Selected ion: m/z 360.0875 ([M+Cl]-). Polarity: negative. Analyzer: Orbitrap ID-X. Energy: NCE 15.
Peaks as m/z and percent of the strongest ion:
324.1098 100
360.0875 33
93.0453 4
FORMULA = C16H15N5O3
FRAGMENTS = 324.1098 C16H14N5O3-
SMILES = O=C(CCNc1cnc2cnccn12)Nc1ccc2c(c1)OCO2
NAME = N-(2H-1,3-BENZODIOXOL-5-YL)-3-({IMIDAZO[1,2-A]PYRAZIN-3-YL}AMINO)PROPANAMIDE
